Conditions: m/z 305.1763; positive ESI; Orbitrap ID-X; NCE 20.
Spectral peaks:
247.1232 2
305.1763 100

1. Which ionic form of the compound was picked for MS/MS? [M+H]+
2. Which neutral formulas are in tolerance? C19H20N4 (+0.7 ppm), C11H21F5N4 (+1.3 ppm), C16H29FS2 (-1.5 ppm), C11H24N6O2S (+2.9 ppm); 8 CHNOPSFCl formulas within 5 ppm
3. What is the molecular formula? C19H20N4
